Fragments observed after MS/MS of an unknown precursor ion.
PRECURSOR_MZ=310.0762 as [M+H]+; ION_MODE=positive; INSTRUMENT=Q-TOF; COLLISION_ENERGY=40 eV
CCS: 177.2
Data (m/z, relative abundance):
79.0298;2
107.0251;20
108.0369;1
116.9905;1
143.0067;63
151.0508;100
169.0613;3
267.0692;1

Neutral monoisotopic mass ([M+H]+): 310.0762 - 1.0073 = 309.0689 Da
Mass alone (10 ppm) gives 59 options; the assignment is C14H13ClFN3O2, error +2.9 ppm, RDBE 9.
Can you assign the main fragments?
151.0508 C7H7N2O2+, loss of C7H7ClFN
143.0067 C7H5ClF+, loss of C7H9N3O2
Spectrum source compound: O=C(NCc1ccc(F)c(Cl)c1)c1cn2c(n1)COCC2, C14H13ClFN3O2.
